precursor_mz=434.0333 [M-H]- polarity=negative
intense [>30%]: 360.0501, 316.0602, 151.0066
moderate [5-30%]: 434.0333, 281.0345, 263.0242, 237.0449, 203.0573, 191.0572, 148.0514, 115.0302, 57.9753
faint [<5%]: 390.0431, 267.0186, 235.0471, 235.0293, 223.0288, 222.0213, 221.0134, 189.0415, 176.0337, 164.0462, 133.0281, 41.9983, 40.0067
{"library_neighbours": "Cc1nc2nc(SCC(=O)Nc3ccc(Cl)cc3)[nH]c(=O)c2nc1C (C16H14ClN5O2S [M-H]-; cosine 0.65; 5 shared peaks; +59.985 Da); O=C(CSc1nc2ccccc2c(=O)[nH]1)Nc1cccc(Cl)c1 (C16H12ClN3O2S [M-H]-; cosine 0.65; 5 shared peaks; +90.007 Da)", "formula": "C17H14ClN5O5S", "fragments": "281.0345 C10H9N4O4S-, 263.0242 C10H7N4O3S-, 237.0449 C9H9N4O2S-, 223.0288 C8H7N4O2S-, 203.0573 C9H7N4O2-, 191.0572 C8H7N4O2-, 57.9753 CNS-", "diagnostic_ions": "41.9983 = cyanate", "smiles": "O=C(O)CCc1nc2c(=O)[nH]c(SCC(=O)Nc3cccc(Cl)c3)nc2[nH]c1=O", "instrument": "Orbitrap ID-X, MSn scans merged into one pseudo-MS2", "collision_energy": "stepped or merged NCE 20/30/40/60"}
